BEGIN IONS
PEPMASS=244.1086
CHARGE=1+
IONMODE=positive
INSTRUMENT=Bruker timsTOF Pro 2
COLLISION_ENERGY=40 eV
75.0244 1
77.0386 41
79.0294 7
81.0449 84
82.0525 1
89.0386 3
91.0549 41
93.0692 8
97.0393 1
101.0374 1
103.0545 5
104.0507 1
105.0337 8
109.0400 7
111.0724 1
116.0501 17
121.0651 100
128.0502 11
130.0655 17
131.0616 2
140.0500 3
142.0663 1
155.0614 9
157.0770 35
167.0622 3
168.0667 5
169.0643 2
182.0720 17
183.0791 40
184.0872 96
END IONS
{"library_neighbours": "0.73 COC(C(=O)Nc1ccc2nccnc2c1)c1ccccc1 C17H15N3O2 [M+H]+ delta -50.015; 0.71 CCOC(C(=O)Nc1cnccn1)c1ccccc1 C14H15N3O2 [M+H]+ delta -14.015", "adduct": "[M+H]+", "formula": "C13H13N3O2", "fragments": "184.0872 C11H10N3+; 121.0651 C8H9O+; 91.0549 C7H7+; 81.0449 C4H5N2+; 77.0386 C6H5+", "rdbe": "9", "smiles": "C(OC)(C(=O)Nc1cnccn1)c1ccccc1"}
